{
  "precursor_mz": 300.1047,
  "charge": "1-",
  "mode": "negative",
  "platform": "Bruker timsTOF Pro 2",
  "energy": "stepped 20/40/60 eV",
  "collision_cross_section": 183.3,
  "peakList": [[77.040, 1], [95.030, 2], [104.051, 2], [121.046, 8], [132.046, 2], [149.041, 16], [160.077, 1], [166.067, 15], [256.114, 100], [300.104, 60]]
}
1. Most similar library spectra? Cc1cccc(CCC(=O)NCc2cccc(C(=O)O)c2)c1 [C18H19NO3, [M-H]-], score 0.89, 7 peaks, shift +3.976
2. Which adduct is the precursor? [M-H]-
3. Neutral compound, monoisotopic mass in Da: 301.1114
4. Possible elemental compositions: C17H16FNO3 (+1.8 ppm), C10H24NO5PS (+2.3 ppm), C14H21Cl2N3 (+2.4 ppm); 40 CHNOPSFCl formulas within 10 ppm
5. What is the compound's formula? C17H16FNO3
6. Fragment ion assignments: 256.114 C16H15FNO-; 166.067 C9H9FNO-; 149.041 C9H6FO-; 121.046 C8H6F-
7. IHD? 10
8. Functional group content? carboxylic acid; amide; benzene ring; aryl fluoride
9. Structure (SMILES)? c1cc(C(=O)O)ccc1CNC(=O)CCc1ccc(F)cc1
10. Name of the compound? 4-{[3-(4-fluorophenyl)propanamido]methyl}benzoic acid
